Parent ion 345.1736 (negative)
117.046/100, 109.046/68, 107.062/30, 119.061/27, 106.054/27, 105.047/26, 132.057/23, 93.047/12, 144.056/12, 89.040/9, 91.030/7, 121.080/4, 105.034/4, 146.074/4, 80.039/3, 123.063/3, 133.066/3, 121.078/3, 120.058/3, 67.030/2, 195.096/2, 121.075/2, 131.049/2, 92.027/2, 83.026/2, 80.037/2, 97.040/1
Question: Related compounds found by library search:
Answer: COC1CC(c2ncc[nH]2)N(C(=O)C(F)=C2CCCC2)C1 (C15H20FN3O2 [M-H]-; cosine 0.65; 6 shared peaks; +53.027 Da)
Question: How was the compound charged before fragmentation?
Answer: [M-H]-
Question: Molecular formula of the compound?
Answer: C18H23FN4O2
Question: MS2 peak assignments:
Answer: 119.061 C7H7N2-; 117.046 C7H5N2-; 109.046 C7H6F-; 107.062 C6H7N2-; 106.054 C6H6N2-
Question: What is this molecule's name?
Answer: N-[(3-fluoro-4-methylphenyl)methyl]-2-[(4R)-2-(1H-imidazol-2-yl)-4-methoxypyrrolidin-1-yl]acetamide
Question: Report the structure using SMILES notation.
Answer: COC1CC(c2ncc[nH]2)N(CC(=O)NCc2ccc(C)c(F)c2)C1
Question: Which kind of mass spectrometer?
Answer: Bruker timsTOF Pro 2
Question: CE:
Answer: 60 eV
Question: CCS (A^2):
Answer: 185.4
